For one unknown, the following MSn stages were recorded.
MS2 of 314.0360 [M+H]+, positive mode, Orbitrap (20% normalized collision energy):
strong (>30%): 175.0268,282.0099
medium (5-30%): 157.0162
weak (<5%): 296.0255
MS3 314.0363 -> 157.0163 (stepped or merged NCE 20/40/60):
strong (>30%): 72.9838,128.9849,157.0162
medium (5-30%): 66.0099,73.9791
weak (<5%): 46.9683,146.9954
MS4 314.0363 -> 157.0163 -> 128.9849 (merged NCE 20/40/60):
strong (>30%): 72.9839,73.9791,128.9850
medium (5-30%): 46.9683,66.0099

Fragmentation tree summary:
C12H13ClN3O3S+ -(C6H7NO2S)-> C6H6ClN2O+ -(C2H4)-> C4H2ClN2O+
Formula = C12H12ClN3O3S
Smiles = C(=O)(Nc1ccsc1C(=O)OC)c1nn(CC)cc1Cl
Name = methyl 3-{[(4-chloro-1-ethyl-1H-pyrazol-3-yl)carbonyl]amino}-2-thiophenecarboxylate
